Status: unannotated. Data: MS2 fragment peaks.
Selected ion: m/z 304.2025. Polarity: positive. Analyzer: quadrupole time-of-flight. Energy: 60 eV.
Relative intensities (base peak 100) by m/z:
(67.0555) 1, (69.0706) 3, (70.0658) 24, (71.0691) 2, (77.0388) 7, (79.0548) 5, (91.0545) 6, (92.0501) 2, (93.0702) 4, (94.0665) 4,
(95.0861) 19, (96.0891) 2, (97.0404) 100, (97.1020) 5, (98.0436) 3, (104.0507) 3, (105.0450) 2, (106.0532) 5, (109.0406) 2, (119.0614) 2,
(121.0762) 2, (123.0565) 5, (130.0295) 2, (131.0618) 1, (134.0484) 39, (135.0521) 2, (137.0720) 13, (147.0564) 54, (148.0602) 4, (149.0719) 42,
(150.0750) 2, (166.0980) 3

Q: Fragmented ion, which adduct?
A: [M+H]+
Q: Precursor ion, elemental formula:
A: C17H26N3O2+
Q: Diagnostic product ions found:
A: 70.0658 = pyrrolinium (proline/pyrrolidine immonium)
Q: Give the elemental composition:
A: C17H25N3O2
Q: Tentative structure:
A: CC1CCCCC1CC(=O)N1CCCC1c1ccc(O)nn1
